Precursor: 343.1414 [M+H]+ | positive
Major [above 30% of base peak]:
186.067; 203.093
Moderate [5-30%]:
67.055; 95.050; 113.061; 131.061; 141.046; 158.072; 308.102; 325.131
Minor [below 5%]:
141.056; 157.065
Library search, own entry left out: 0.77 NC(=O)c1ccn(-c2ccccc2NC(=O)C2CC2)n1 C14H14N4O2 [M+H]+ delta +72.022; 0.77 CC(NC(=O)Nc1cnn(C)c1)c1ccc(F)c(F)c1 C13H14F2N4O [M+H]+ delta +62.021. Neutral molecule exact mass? 342.1328. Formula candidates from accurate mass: C17H18N4O4 (+3.9 ppm), C19H25Cl2F (+7.0 ppm), C10H20F6N4S (+8.3 ppm), C16H23ClF4O (-9.4 ppm); 66 CHNOPSFCl formulas within 10 ppm. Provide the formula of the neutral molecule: C17H18N4O4. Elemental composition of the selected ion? C17H19N4O4+. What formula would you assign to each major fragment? 308.102 C17H14N3O3+, 203.093 C10H11N4O+, 186.067 C10H8N3O+, 158.072 C9H8N3+, 67.055 C5H7+. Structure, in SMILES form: NC(=O)c1ccn(-c2ccccc2NC(=O)C2CCC(C(=O)O)C2)n1. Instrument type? Bruker timsTOF Pro 2. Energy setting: 20/40/60 eV combined. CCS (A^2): 176.2.
